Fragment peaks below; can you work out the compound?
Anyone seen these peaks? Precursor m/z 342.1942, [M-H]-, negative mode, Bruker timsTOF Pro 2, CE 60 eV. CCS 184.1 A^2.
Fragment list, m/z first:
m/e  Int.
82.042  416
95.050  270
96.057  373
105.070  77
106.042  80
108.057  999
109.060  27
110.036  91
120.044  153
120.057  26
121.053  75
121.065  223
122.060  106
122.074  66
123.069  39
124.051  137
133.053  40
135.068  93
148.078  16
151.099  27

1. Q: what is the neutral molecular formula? C18H25N5O2
2. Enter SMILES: Cc1n[nH]c(C2CN(CC(=O)NCCc3ccccc3C)CCO2)n1
